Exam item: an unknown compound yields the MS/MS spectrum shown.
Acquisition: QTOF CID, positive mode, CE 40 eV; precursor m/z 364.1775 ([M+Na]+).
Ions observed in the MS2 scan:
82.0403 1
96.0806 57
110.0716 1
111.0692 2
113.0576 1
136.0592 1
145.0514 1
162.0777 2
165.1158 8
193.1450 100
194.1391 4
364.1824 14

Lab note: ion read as [M+Na]+, so M = 364.1775 - 22.9892 = 341.1883 Da.
Formula: C15H27N5O2S, -0.8 ppm, RDBE 5 (one of 30 candidates at 10 ppm).
Peak-by-peak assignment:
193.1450 C10H17N4+, loss of C5H10NNaO2S
96.0806 C6H10N+, loss of C9H17N4NaO2S
Match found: C15H27N5O2S / CCn1ncnc1CN1CCCC(S(=O)(=O)NC2CCCC2)C1
